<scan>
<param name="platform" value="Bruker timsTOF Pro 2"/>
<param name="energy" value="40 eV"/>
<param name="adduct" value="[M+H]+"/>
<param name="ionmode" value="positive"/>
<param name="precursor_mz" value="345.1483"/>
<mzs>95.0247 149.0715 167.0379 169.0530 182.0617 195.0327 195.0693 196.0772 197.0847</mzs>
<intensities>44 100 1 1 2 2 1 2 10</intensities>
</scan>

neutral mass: 344.1404
formula: C18H21ClN4O
groups: amide; aniline nitrogen; benzene ring; pyrazole; aryl chloride
smiles: CN1CCCN(C(=O)c2cnn(C3CCC3)c2)c2cc(Cl)ccc21
